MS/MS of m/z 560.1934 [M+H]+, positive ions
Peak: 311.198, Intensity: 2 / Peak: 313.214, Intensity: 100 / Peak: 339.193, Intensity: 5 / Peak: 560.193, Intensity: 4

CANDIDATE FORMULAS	C26H31Cl2N7O3 (-0.8 ppm), C32H33NO4S2 (+1.8 ppm), C18H29ClF3N9O6 (-3.6 ppm); 262 CHNOPSFCl formulas within 5 ppm
FORMULA	C26H31Cl2N7O3
FRAGMENTS	339.193 C18H23N6O+; 313.214 C17H25N6+
SMILES	COc1cc(OC)c(Cl)c(NC(=O)N(C)c2cc(Nc3ccc(N4CCN(CC)CC4)cc3)ncn2)c1Cl
NAME	Infigratinib
INSTRUMENT	Orbitrap ID-X
COLLISION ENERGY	NCE 20
